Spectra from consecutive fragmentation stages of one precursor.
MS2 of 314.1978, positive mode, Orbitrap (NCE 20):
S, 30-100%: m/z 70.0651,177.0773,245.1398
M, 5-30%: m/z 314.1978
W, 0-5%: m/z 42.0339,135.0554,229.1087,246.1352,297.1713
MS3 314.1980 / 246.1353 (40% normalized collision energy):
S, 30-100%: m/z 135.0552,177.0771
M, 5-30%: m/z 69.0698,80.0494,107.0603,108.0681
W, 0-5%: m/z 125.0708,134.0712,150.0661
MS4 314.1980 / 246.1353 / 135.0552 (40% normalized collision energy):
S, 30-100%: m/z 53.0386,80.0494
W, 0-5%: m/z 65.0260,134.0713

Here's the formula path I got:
C17H24N5O+, minus C5H8 gives C12H16N5O+
{"adduct": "[M+H]+", "formula": "C17H23N5O", "smiles": "CN(c1cc(-c2nc(C3(N)CCC3)no2)ccn1)C1CCCC1"}
